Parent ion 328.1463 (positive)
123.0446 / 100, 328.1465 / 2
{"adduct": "[M+H]+", "candidate_formulas": "C18H18FN3O2 (+2.2 ppm), C10H17N9O4 (-4.1 ppm), C11H23F2N5S2 (+8.3 ppm); 41 CHNOPSFCl formulas within 10 ppm", "formula": "C18H18FN3O2", "precursor_ion": "C18H19FN3O2+", "smiles": "CCc1occc1C(=O)N1CCN(c2cccc(F)c2C#N)CC1", "instrument": "Bruker timsTOF Pro 2", "collision_energy": "20 eV", "ccs": "176.4"}
